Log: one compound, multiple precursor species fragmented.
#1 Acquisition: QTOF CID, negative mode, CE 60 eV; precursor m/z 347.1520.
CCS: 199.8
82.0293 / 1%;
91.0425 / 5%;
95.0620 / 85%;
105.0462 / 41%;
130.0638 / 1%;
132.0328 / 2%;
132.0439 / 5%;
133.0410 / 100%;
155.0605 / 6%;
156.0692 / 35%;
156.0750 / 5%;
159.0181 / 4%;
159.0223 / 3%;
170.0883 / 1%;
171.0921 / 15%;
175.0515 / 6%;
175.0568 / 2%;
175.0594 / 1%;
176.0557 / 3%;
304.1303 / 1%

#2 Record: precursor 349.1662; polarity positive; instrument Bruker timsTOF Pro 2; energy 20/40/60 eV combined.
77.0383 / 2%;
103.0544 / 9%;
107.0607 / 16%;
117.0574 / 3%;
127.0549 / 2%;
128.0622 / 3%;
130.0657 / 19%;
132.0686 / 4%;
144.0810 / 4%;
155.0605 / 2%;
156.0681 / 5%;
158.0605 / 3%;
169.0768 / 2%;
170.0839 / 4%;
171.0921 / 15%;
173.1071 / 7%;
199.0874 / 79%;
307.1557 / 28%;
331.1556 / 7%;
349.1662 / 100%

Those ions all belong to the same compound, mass 348.1593 from 347.1520 as [M-H]-; 348.1589 from 349.1662 as [M+H]+.
FORMULA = C20H20N4O2
FRAGMENTS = from the [M-H]- precursor, 171.0921 C11H11N2-; 156.0692 C10H8N2-; 133.0410 C7H5N2O-; 105.0462 C6H5N2-; 95.0620 C5H7N2-
SMILES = c1cc(C(=O)Nc2ccc(NC(C)=O)cc2)ccc1-n1nc(C)cc1C
